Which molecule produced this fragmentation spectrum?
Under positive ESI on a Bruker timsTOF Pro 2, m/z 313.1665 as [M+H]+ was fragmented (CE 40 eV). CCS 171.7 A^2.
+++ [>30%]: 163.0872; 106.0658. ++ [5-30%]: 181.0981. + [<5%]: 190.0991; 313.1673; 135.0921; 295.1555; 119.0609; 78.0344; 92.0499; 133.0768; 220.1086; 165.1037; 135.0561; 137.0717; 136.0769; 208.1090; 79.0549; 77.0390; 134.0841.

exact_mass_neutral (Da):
312.1586
Formula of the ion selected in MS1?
C17H21N4O2+
What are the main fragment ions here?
295.1555 C17H19N4O+; 190.0991 C10H12N3O+; 163.0872 C9H11N2O+; 135.0921 C8H11N2+; 106.0658 C7H8N+
State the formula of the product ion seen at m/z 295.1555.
C17H19N4O+
What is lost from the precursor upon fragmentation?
H2O (water) to 295.1555
Formula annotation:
C17H20N4O2
Rings/DBs:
10
Functional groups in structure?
amide, aniline nitrogen, pyridine, morpholine
Predicted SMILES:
O=C(NCCc1cccnc1)c1cc(N2CCOCC2)ccn1
Molecule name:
4-(morpholin-4-yl)-N-[2-(pyridin-3-yl)ethyl]pyridine-2-carboxamide
